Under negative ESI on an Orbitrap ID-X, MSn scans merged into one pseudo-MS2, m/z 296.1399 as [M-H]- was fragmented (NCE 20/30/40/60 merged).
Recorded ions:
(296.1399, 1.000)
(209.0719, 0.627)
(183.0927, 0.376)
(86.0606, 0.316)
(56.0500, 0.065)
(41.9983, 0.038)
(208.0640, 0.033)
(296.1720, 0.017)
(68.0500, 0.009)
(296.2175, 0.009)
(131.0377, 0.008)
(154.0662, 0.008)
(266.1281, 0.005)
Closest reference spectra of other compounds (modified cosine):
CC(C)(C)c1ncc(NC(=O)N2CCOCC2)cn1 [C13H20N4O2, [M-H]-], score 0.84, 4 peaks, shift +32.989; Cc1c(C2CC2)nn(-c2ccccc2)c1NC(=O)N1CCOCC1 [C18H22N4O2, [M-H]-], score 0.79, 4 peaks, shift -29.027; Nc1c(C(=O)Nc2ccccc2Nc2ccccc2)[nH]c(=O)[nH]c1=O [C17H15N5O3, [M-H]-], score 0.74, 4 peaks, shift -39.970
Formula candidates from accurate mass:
C14H23ClF3N (+0.2 ppm), C9H23N5O4S (+0.3 ppm), C12H20ClN7 (+1.0 ppm), C17H19N3O2 (-1.9 ppm), C12H19F4N3O (+2.5 ppm); 11 CHNOPSFCl formulas within 5 ppm
Which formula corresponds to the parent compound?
C17H19N3O2
Which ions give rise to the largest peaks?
209.0719 C13H9N2O-; 183.0927 C12H11N2-; 86.0606 C4H8NO-
Structure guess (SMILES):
Cc1ccc(-c2cccnc2)cc1NC(=O)N1CCOCC1
